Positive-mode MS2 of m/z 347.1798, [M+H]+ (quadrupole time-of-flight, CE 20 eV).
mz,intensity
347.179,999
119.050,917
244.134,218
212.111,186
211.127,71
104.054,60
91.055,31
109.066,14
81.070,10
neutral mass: 346.1715
precursor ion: C19H27N2O2S+
fragments: 244.134 C15H18NO2+, 212.111 C11H18NOS+, 119.050 C8H7O+
formula: C19H26N2O2S
rdbe: 8
groups: amide; thioether; benzene ring
smiles: Cc1cccc(C(=O)NC2CCC(C(=O)N3CCSCC3)CC2)c1
name: 3-methyl-N-[4-(thiomorpholine-4-carbonyl)cyclohexyl]benzamide
